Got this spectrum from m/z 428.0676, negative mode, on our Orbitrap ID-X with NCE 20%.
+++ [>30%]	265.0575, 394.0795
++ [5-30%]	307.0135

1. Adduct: [M-H]-
2. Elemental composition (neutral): C19H19N5OS3
3. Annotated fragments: 265.0575 C11H13N4S2-
4. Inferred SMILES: CSc1nc(NNC(=S)NC(=O)c2ccccc2)c2c3c(sc2n1)CCCC3
